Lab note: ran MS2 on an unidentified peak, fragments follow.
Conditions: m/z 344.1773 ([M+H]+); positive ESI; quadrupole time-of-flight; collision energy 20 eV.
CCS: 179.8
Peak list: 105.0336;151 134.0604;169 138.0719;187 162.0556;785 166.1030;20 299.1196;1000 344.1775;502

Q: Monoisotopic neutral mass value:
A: 343.1696
Q: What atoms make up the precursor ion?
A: C19H23FN3O2+
Q: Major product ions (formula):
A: 299.1196 C17H16FN2O2+; 162.0556 C9H8NO2+; 138.0719 C8H9FN+; 134.0604 C8H8NO+; 105.0336 C7H5O+
Q: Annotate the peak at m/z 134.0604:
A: C8H8NO+
Q: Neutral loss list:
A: C2H7N (dimethylamine or ethylamine) to 299.1196
Q: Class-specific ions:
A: 105.0336 = benzoyl
Q: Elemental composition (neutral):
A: C19H22FN3O2
Q: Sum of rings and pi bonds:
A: 10
Q: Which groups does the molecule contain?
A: amide, tertiary amine, benzene ring, aryl fluoride
Q: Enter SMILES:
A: CN(C)C(CNC(=O)CNC(=O)c1ccccc1)c1cccc(F)c1
